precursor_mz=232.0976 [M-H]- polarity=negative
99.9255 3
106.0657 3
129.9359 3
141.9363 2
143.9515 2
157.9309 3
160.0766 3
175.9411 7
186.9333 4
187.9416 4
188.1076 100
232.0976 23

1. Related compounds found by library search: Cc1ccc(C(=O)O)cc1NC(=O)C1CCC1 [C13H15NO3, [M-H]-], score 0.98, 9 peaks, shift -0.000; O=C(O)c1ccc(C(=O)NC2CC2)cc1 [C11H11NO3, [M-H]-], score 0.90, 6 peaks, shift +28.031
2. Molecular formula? C13H15NO3
3. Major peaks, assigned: 188.1076 C12H14NO-, 160.0766 C10H10NO-
4. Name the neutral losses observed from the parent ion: CO2 (carbon dioxide) to 188.1076
5. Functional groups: carboxylic acid, amide, benzene ring
6. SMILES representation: Cc1ccc(NC(=O)C2CCC2)cc1C(=O)O
7. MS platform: Orbitrap ID-X
8. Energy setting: NCE 20%
